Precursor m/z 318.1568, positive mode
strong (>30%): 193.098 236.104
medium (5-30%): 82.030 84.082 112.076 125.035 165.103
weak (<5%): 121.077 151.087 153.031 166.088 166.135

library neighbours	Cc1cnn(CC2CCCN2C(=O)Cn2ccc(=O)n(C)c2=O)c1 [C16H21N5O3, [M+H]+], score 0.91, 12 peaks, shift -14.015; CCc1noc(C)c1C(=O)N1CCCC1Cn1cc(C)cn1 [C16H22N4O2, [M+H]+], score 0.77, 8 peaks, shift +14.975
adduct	[M+H]+
formula	C15H19N5O3
smiles	Cc1cnn(CC2CCCN2C(=O)Cn2ccc(=O)[nH]c2=O)c1
instrument	Bruker timsTOF Pro 2
collision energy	40 eV
ccs	171.0
